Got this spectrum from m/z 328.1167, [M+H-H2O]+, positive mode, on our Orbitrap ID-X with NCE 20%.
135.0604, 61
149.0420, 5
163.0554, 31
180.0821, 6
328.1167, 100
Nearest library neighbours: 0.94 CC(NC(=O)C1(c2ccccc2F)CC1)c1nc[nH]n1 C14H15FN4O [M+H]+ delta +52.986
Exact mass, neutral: 345.1199
Which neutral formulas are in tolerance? C19H20FNO2S (+0.3 ppm), C12H20FN7S2 (-1.7 ppm), C10H23N3O8S (-1.7 ppm), C14H23F4NS2 (-2.4 ppm), C9H21F2N7OS2 (-5.0 ppm); 34 CHNOPSFCl formulas within 5 ppm
Molecular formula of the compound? C19H20FNO2S
Functional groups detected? amide; alcohol; benzene ring; thiophene; aryl fluoride
Which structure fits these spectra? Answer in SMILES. O=C(NCC1(O)CCCc2sccc21)C1(c2ccc(F)cc2)CC1
Q: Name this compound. 1-(4-fluorophenyl)-N-[(4-hydroxy-4,5,6,7-tetrahydro-1-benzothiophen-4-yl)methyl]cyclopropane-1-carboxamide
